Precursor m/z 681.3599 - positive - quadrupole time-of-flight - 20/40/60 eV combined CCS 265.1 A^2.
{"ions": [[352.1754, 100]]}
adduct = [2M+Na]+
formula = C17H23N5O2
precursor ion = C34H46N10NaO4+
fragments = 352.1754 C17H23N5NaO2+
